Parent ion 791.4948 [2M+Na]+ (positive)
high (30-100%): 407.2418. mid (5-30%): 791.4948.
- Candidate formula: C22H32N4O2
- Can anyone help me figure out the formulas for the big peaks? 407.2418 C22H32N4NaO2+
- MS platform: Bruker timsTOF Pro 2
- CE: 20 eV
- CCS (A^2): 285.6
